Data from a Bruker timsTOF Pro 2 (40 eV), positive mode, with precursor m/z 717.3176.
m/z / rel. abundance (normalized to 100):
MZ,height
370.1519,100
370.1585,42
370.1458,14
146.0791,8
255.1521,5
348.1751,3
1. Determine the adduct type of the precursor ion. [2M+Na]+
2. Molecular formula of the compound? C21H21N3O2
3. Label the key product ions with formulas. 370.1519 C21H21N3NaO2+
